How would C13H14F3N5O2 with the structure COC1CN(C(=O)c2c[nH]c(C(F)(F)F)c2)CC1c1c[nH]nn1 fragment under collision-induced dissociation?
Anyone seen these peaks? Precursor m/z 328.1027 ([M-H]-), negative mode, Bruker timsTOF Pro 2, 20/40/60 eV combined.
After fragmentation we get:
| m/z | rel. int. |
|---|---|
| 308.0968 | 100 |
| 167.0939 | 84 |
| 328.1033 | 36 |
| 135.0676 | 12 |
| 108.0573 | 8 |
| 133.0150 | 5 |
| 133.0519 | 5 |
| 134.0224 | 5 |
| 107.0495 | 4 |
| 276.0696 | 4 |
| 114.0162 | 2 |
| 91.0309 | 2 |
CCS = 171.0
